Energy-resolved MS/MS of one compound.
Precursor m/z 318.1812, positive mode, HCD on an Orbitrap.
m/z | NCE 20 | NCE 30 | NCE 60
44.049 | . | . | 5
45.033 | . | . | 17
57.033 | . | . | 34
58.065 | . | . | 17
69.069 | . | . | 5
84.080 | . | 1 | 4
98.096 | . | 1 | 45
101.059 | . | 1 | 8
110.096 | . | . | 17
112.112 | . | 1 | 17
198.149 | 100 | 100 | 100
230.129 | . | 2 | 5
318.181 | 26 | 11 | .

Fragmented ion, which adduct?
[M+H]+
Assigned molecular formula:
C17H23N3O3
2D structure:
N#Cc1ccnc(OCC2CCN(CC3COCCO3)CC2)c1
Any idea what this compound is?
2-({1-[(1,4-dioxan-2-yl)methyl]piperidin-4-yl}methoxy)pyridine-4-carbonitrile
